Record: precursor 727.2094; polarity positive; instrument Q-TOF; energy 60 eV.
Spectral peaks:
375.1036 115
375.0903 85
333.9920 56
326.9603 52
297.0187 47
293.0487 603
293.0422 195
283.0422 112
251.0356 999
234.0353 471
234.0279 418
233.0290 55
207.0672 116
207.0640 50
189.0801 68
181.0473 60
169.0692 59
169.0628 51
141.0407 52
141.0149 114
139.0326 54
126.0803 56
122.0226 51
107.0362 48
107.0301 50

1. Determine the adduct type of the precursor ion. [2M+Na]+
2. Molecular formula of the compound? C16H20N2O5S
3. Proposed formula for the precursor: C32H40N4NaO10S2+
4. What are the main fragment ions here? 169.0628 C10H10NaO+, 126.0803 C6H10N2O+
5. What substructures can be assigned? carboxylic acid; sulfonamide; benzene ring
6. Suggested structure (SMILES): Cc1noc(C)c1N(C)S(=O)(=O)c1cc(C(=O)O)ccc1C(C)C
7. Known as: 3-[(3,5-dimethyl-1,2-oxazol-4-yl)(methyl)sulfamoyl]-4-(propan-2-yl)benzoic acid
